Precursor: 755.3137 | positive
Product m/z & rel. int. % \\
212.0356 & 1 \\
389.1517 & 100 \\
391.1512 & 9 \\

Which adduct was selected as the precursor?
[2M+Na]+
Composition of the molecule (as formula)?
C18H26N2O4S
Compound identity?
N-{[1-(methanesulfonylmethyl)cyclopropyl]methyl}-4-phenoxypiperidine-1-carboxamide
Give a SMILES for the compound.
CS(=O)(=O)CC1(CNC(=O)N2CCC(Oc3ccccc3)CC2)CC1
Which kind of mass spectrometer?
Bruker timsTOF Pro 2
CE:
40 eV
CCS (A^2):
275.9
